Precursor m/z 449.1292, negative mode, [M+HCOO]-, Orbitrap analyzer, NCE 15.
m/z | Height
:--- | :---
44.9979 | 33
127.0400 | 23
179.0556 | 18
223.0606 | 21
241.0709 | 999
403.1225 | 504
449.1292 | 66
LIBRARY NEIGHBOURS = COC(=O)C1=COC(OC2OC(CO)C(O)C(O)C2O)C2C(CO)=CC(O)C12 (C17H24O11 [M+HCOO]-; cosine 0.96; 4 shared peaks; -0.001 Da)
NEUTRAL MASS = 404.1319
FORMULA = C17H24O11
PRECURSOR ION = C18H25O13-
FRAGMENTS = 403.1225 C17H23O11-; 241.0709 C11H13O6-; 44.9979 CHO2-
RDBE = 6
CLASS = Prenol lipids / Terpene glycosides
NP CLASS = Terpenoids; Monoterpenoids; Iridoids monoterpenoids
SMILES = O(C1OC(CO)C(O)C(O)C1O)C1OC=C(C(=O)OC)C2C=CC(O)(CO)C12
NAME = Gardenoside
REPORTED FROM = Gardenia jasminoides, Galium mollugo, Catunaregam nilotica, Tocoyena formosa, among others
